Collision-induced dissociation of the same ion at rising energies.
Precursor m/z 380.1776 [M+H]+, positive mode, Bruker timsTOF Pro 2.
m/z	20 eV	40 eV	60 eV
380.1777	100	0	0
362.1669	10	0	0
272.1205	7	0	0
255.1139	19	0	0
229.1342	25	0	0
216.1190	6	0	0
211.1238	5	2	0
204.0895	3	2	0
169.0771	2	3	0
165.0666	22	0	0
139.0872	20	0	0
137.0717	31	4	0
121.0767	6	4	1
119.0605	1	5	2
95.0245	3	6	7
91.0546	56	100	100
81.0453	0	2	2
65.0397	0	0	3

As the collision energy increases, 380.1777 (C22H23FN3O2+) gives way to 91.0546 (C7H7+) as the dominant ion.
1. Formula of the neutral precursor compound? C22H22FN3O2
2. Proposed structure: C(=O)(Nc1ccc(F)cc1C)C1CCOC1c1ccnn1Cc1ccccc1
